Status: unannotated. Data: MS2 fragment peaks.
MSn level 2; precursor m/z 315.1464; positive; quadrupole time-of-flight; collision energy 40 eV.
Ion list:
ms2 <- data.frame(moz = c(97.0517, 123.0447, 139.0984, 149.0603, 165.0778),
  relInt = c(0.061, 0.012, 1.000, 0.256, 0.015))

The [M+H]+ assignment implies a neutral mass of 315.1464 - 1.0073 = 314.1391 Da.
40 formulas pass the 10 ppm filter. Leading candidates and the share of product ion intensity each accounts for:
C13H19FN4O4 +0.3 ppm, 100%
C14H23N2O4P -1.3 ppm, 100%
C9H18N10OS +1.7 ppm, 100%
C15H23ClN2O3 -1.9 ppm, 100%
C16H18N4O3 +3.9 ppm, 100%
Rather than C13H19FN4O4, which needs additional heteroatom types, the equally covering C16H18N4O3 is selected (+3.9 ppm, RDBE 10).
Formulas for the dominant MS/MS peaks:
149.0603 C9H9O2+, loss of C7H10N4O
139.0984 C6H11N4+, loss of C10H8O3
97.0517 C3H5N4+, loss of C13H14O3
Portions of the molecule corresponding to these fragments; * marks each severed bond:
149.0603 *Cc1ccc2c(c1)OCCO2
139.0984 *Nc1nnc2n1CCCC2
Formula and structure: C16H18N4O3; O=C(Cc1ccc2c(c1)OCCO2)Nc1nnc2n1CCCC2
